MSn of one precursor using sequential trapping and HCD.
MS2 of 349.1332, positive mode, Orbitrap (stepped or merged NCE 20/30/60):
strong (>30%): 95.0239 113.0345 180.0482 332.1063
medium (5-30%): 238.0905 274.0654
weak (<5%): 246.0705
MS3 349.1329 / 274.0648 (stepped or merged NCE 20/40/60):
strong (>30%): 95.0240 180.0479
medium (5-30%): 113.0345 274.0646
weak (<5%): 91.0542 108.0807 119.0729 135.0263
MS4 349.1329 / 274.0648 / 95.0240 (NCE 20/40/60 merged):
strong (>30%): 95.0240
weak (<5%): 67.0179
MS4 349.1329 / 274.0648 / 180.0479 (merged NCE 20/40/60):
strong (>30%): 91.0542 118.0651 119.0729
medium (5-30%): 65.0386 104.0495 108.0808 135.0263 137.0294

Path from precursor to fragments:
C16H21N4O3S+, minus C3H9NO gives C13H12N3O2S+, minus C9H9NOS gives C4H3N2O+
C16H21N4O3S+, minus C3H9NO gives C13H12N3O2S+, minus C4H2N2O gives C9H10NOS+
Adduct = [M+H]+
Formula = C16H20N4O3S
Smiles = c1cn[nH]c1C(=O)Nc1sc2c(c1C(N)=O)CC(C)(C)OC2(C)C
